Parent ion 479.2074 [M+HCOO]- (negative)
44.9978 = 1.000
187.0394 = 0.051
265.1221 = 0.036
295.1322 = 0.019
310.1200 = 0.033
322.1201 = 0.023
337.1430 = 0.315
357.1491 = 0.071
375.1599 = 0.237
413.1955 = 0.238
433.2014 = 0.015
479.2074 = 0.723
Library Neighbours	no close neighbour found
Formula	C24H31FO6
Precursor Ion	C25H32FO8-
Fragments	413.1955 C24H29O6-, 337.1430 C21H21O4-, 310.1200 C19H18O4-
Name	Triamcinolone acetonide
Smiles	CC1(C)OC2CC3C4CCC5=CC(=O)C=CC5(C)C4(F)C(O)CC3(C)C2(C(=O)CO)O1
Instrument	Orbitrap ID-X
Collision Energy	merged NCE 20/30/60
